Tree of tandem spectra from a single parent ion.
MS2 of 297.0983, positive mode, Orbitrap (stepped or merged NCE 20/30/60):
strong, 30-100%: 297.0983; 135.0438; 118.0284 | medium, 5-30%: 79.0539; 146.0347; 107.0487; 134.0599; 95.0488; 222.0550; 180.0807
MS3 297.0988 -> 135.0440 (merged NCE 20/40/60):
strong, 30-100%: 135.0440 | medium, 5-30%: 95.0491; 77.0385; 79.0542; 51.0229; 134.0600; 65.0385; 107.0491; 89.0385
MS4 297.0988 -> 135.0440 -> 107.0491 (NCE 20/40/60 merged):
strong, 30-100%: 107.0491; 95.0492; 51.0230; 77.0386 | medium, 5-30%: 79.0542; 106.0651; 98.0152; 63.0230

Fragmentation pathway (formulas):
C15H13N4O3+ -(C7H6N4O)-> C8H7O2+ -(CO)-> C7H7O+
{"adduct": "[M+H]+", "formula": "C15H12N4O3", "smiles": "O=C(O)c1cccc(CNC(=O)c2ccc3n[nH]nc3c2)c1"}
